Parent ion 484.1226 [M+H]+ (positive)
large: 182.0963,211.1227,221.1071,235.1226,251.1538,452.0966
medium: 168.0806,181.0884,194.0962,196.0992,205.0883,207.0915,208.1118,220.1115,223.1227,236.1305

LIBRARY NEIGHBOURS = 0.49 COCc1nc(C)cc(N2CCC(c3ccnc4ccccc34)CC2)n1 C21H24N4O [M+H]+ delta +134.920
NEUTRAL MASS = 483.1158
FORMULA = C24H26BrN3O3
FRAGMENTS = 452.0966 C23H23BrN3O2+; 235.1226 C16H15N2+; 221.1071 C15H13N2+; 211.1227 C14H15N2+; 182.0963 C13H12N+
GROUPS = ester; methoxy; tertiary amine; benzene ring; pyridine; indole; piperidine
SMILES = COC12CC(COC(=O)c3cncc(Br)c3)CN(C)C1Cc1cn(C)c3cccc2c13
NAME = nicergoline
INSTRUMENT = Orbitrap ID-X
COLLISION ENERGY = merged NCE 15/20/60
